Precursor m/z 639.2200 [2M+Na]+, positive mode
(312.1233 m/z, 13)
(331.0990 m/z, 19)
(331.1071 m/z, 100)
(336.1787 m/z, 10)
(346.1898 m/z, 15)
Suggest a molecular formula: C13H17ClN6O
Which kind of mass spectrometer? Bruker timsTOF Pro 2
Collision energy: 40 eV
CCS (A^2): 250.4
